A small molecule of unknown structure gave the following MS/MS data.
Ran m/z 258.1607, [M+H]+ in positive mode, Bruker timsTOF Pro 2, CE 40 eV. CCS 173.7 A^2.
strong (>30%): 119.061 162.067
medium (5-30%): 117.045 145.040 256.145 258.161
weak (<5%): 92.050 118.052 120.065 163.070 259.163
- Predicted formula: C15H19N3O
- Molecular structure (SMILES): c1(C(=O)NC2CCCCC2C)ccc2[nH]cnc2c1
